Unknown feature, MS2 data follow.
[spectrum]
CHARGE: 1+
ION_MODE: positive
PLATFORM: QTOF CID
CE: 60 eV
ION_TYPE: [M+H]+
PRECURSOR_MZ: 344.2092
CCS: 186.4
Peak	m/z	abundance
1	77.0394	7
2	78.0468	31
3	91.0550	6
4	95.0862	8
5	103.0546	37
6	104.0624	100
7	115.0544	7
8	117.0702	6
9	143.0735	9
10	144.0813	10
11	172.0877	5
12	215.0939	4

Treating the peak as [M+H]+ leaves a neutral of 344.2092 - 1.0073 = 343.2019 Da.
Exam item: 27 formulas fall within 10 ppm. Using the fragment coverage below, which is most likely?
C15H26FN5O3 -0.1 ppm, 83%
C16H30N3O3P -1.6 ppm, 89%
C18H25N5O2 +3.2 ppm, 94%
C13H23F2N9 -7.4 ppm, 90%
C23H25N3 -8.5 ppm, 92%
Equally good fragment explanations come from C18H25N5O2 and C23H25N3. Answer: C18H25N5O2, with +3.2 ppm error and RDBE 9.
My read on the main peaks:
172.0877 C10H10N3+, loss of C8H16N2O2
104.0624 C8H8+, loss of C10H18N5O2
103.0546 C8H7+, loss of C10H19N5O2
95.0862 C7H11+, loss of C11H15N5O2
91.0550 C7H7+, loss of C11H19N5O2; benzyl/tropylium
78.0468 C6H6+, loss of C12H20N5O2
77.0394 C6H5+, loss of C12H21N5O2; phenyl
Cleaved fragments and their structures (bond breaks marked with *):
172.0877 *C(C)c1ccc(-n2ccnn2)cc1
104.0624 *c1ccc(C(*)C)cc1
103.0546 *c1ccc(C(*)C)cc1
78.0468 *c1ccc(*)cc1
It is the C18H25N5O2 compound drawn as CC(NC(=O)NCCC1CCCCO1)c1ccc(-n2ccnn2)cc1.
